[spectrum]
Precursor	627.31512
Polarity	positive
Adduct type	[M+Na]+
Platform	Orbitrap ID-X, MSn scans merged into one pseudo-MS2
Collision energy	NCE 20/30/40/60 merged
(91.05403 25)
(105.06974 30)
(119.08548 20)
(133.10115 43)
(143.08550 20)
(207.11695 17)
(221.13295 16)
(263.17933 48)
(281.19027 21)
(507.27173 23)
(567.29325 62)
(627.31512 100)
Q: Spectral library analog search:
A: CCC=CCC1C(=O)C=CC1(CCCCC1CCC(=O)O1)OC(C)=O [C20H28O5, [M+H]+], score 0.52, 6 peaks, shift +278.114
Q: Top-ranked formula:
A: C33H48O10
Q: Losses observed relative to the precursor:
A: C2H4O2 (acetic acid) to 567.29325
Q: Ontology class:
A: Prenol lipids / Diterpenoids
Q: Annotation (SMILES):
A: C=C1C(OC(C)=O)CCC2(C)C(OC(C)=O)C(OC(C)=O)C3=C(C)CC(OC(=O)C(C)CC)C(C(OC(C)=O)C12)C3(C)C
